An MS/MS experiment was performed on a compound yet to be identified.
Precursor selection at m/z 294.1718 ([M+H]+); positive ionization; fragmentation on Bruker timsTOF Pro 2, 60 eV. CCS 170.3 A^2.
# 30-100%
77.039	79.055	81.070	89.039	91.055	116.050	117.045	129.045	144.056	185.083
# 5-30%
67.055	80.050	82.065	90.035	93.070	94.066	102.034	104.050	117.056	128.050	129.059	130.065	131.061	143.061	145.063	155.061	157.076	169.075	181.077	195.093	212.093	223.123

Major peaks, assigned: 212.093 C11H10N5+, 185.083 C10H9N4+, 93.070 C7H9+, 91.055 C7H7+, 81.070 C6H9+, 79.055 C6H7+, 77.039 C6H5+, 67.055 C5H7+. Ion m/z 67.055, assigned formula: C5H7+. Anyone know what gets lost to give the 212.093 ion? C6H10. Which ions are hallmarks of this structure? 77.039 = phenyl. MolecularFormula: C17H19N5. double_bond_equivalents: 11. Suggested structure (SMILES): Cc1nnc2c3ccccc3c(N3CC4CCCC4C3)nn12. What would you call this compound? 6-[(3aR,6aS)-octahydrocyclopenta[c]pyrrol-2-yl]-3-methyl-[1,2,4]triazolo[3,4-a]phthalazine.
